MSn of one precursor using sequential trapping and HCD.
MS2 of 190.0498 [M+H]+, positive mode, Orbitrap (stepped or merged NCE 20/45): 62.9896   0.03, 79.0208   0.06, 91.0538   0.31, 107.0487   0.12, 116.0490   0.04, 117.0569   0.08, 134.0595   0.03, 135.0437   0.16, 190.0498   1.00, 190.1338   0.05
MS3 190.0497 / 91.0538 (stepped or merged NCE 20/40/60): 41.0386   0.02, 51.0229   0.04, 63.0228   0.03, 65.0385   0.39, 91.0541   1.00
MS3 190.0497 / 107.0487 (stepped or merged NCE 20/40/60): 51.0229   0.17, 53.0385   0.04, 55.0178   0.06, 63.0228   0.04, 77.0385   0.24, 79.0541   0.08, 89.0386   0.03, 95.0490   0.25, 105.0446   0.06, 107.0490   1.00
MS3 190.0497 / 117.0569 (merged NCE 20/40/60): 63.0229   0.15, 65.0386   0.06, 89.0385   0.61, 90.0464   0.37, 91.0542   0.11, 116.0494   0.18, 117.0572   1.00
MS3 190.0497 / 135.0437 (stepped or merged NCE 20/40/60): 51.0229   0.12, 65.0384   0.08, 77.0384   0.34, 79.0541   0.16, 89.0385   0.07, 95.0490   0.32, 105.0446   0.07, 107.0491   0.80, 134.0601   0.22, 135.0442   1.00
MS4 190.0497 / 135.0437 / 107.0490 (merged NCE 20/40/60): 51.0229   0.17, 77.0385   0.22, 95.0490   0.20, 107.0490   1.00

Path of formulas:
C10H8NO3+, minus C3HNO2 gives C7H7O+
C10H8NO3+, minus C2HO3 gives C8H7N+
C10H8NO3+, minus C2HNO gives C8H7O2+, minus CO gives C7H7O+
FORMULA: C10H7NO3
NAME: 4-(1,3-Oxazol-5-yl)benzoic Acid
SMILES: O=C(O)c1ccc(-c2cnco2)cc1
